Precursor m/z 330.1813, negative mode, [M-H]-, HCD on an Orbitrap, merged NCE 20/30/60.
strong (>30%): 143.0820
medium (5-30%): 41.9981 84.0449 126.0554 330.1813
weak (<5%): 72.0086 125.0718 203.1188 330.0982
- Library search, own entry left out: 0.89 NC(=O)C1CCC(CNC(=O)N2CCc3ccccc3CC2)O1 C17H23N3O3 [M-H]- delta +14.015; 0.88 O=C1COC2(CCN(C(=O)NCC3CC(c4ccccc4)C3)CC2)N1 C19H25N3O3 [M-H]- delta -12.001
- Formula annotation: C18H25N3O3
- Precursor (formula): C18H24N3O3-
- Identify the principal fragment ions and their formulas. 143.0820 C6H11N2O2-; 126.0554 C6H8NO2-; 84.0449 C4H6NO-; 72.0086 C2H2NO2-; 41.9981 CNO-
- Note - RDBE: 8
- Predicted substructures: amide, urea, benzene ring
- Canonical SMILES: Cc1ccc2c(c1)C(NC(=O)NCC1CCC(C(N)=O)O1)C(C)C2
